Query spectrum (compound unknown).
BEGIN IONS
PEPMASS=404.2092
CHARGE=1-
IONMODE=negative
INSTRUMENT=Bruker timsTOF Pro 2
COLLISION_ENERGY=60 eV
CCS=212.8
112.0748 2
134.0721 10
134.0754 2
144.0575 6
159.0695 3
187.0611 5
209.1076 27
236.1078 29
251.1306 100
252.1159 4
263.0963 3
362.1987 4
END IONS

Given [M-H]-, one obtains M = 404.2092 + 1.0073 = 405.2165 Da.
Elemental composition C23H27N5O2 (0.0 ppm, RDBE 13), picked from 68 formulas within 10 ppm.
Consistent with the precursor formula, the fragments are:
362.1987 C21H24N5O-, loss of ketene (C2H2O)
251.1306 C15H15N4-, loss of C8H11NO2
187.0611 C9H7N4O-, loss of C14H19NO
159.0695 C8H7N4-, loss of C15H19NO2
144.0575 C8H6N3-, loss of C15H20N2O2
Substructure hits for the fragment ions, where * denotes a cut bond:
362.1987 *N1CCC(C)(C(=O)Nc2ncnc3c2c(C)c(C)n3-c2cccc(C)c2)C1
251.1306 *Nc1ncnc2c1c(C)c(C)n2-c1cccc(C)c1
187.0611 *C(=O)Nc1ncnc2c1c(C)c(C)n2*
159.0695 *Nc1ncnc2c1c(C)c(C)n2*
Structure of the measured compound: 1-acetyl-N-[5,6-dimethyl-7-(3-methylphenyl)-7H-pyrrolo[2,3-d]pyrimidin-4-yl]-3-methylpyrrolidine-3-carboxamide, C23H27N5O2, CC(=O)N1CCC(C)(C(=O)Nc2ncnc3c2c(C)c(C)n3-c2cccc(C)c2)C1.
Remember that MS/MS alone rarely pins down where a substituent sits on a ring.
